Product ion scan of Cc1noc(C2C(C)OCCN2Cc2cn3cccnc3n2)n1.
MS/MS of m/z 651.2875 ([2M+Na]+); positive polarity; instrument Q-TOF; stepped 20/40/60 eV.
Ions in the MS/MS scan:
{133.064 [2%]; 231.125 [22%] (C12H15N4O+); 253.106 [14%] (C12H14N4NaO+); 337.139 [100%] (C15H18N6NaO2+)}
